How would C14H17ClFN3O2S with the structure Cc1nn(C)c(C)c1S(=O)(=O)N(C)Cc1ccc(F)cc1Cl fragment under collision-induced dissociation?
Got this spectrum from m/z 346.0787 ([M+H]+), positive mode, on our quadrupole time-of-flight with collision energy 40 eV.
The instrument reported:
strong (>30%): 110.084 [C6H10N2+] 143.006 [C7H5ClF+]
medium (5-30%): 109.076 [C6H9N2+] 125.071 155.028 [C6H7N2OS+] 173.038 [C6H9N2O2S+] 202.065 [C7H12N3O2S+]
